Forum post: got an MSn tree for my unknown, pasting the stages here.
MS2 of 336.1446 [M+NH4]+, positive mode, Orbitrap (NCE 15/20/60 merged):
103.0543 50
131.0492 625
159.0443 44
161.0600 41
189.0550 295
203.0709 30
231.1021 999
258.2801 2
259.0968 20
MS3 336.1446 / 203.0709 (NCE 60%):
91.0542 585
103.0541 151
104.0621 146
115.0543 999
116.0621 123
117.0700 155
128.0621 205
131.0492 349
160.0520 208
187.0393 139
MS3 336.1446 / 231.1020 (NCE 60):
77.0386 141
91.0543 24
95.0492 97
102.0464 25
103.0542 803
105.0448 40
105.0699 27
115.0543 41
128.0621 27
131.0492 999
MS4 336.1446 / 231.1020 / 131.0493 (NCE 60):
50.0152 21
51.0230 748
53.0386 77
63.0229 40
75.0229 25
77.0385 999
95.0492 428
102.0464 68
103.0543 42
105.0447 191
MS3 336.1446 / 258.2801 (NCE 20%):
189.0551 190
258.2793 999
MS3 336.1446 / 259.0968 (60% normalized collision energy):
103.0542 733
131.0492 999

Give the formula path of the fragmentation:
C17H22NO6+, minus C5H11NO3 gives C12H11O3+
C17H22NO6+, minus C3H7NO3 gives C14H15O3+, minus C5H8O2 gives C9H7O+
C17H22NO6+, minus C2H7NO2 gives C15H15O4+
formula: C17H18O6
np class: Shikimates and Phenylpropanoids > Coumarins
smiles: COc1ccc2ccc(=O)oc2c1C(OC(C)=O)C(=O)C(C)C
name: Hainanmurpanin
